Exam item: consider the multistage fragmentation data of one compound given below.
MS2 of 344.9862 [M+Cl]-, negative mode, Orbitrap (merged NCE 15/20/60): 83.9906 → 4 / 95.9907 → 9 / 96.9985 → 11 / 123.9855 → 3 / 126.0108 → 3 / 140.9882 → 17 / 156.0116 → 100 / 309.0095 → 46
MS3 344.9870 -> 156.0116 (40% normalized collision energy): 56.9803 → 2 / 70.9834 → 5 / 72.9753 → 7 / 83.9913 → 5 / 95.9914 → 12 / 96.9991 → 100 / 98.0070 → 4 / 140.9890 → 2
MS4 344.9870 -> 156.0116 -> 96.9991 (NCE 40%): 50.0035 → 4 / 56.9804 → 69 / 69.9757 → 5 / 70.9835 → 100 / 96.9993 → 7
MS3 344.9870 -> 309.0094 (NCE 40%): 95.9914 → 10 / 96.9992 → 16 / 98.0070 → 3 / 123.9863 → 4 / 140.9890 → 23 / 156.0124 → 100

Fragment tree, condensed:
C13H11Cl2N2O3S- -(C7H5Cl2NO)-> C6H6NO2S- -(C2H3O2)-> C4H3NS-
C13H11Cl2N2O3S- -(ClH)-> C13H10ClN2O3S-
Neutral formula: C13H11ClN2O3S
Compound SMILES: COC(=O)c1sccc1NC(=O)Nc1ccc(Cl)cc1
